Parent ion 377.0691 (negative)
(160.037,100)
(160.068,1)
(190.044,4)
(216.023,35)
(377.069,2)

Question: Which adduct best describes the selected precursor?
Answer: [M-H]-
Question: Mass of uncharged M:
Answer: 378.0762
Question: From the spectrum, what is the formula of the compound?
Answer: C17H13F3N4OS
Question: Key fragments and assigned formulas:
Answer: 216.023 C10H6N3OS-; 190.044 C9H8N3S-
Question: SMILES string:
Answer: O=C(NCc1nccnc1-c1ccsc1)Nc1ccc(C(F)(F)F)cc1
Question: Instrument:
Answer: Orbitrap ID-X
Question: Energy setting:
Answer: NCE 15%
